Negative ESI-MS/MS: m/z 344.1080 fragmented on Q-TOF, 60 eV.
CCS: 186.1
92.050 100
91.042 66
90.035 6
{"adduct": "[M-H]-", "candidate_formulas": "C17H19N3O3S (+1.6 ppm), C18H12FN7 (+4.2 ppm), C14H29Cl2NS2 (+9.9 ppm); 73 CHNOPSFCl formulas within 10 ppm", "formula": "C17H19N3O3S", "precursor_ion": "C17H18N3O3S-", "fragments": "92.050 C6H6N-; 90.035 C6H4N-", "smiles": "O=C(c1ccccn1)N1CCCC(S(=O)(=O)Nc2ccccc2)C1"}
